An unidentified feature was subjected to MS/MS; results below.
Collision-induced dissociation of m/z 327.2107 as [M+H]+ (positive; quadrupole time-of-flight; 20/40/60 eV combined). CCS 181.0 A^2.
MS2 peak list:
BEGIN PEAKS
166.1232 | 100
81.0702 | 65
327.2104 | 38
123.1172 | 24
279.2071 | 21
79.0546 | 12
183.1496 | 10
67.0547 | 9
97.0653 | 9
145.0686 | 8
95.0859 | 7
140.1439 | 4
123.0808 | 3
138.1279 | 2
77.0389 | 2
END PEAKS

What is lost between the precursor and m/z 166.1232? C7H15NOS. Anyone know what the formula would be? C17H30N2O2S. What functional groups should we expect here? urea; thioether; pyrrolidine. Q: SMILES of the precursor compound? C1COCCC1(CNC(=O)N1C(C)CC2CCCCC21)SC.
